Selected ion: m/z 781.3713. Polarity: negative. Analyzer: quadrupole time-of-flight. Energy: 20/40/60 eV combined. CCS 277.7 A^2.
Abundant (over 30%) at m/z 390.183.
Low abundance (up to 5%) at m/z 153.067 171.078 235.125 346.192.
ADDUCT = [2M-H]-
FORMULA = C23H25N3O3
PRECURSOR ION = C46H49N6O6-
SMILES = O=C(CN1CCCC1C(=O)O)NCC(c1ccccc1)c1c[nH]c2ccccc12
